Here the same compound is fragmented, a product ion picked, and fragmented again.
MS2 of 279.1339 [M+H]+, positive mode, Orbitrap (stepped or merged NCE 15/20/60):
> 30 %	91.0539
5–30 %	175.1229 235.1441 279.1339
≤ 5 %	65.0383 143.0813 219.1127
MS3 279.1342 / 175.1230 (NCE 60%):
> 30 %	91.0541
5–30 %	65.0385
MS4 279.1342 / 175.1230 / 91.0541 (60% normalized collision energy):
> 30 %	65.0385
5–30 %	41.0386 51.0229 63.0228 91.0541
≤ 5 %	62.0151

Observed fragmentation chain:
C14H19N2O4+, minus C3H4O4 gives C11H15N2+, minus C4H8N2 gives C7H7+
Q: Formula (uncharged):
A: C14H18N2O4
Q: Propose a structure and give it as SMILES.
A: COC(=O)C1CNCCN1C(=O)OCc1ccccc1
